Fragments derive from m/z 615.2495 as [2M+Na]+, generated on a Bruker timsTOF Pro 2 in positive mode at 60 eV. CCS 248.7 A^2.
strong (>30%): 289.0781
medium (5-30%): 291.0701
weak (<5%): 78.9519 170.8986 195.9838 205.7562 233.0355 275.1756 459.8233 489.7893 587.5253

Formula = C15H21ClN2O2
Rdbe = 6
